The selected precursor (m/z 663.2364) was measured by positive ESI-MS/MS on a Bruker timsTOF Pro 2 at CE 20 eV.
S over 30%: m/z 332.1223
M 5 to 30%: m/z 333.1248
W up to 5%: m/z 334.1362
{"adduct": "[2M+H]+", "neutral_mass": "331.1144", "formula": "C14H16F3N3O3"}
